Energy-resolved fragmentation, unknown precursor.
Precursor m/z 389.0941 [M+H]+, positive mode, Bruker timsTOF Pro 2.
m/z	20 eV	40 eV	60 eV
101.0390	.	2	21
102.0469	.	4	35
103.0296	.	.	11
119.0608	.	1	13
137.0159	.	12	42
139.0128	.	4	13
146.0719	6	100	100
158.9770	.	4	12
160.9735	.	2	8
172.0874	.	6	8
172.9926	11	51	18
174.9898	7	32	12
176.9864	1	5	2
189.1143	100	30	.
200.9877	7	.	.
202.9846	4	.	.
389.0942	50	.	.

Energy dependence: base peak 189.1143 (C10H13N4+) at low CE -> 146.0719 (C8H8N3+) at high CE.
{"fragments": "189.1143 C10H13N4+; 172.9926 C8H7Cl2+; 158.9770 C7H5Cl2+; 146.0719 C8H8N3+; 137.0159 C8H6Cl+; 119.0608 C7H7N2+; 103.0296 C6H3N2+; 102.0469 C8H6+", "formula": "C19H18Cl2N4O", "smiles": "N#Cc1ccnc(N2CCN(C(=O)CCc3cccc(Cl)c3Cl)CC2)c1"}
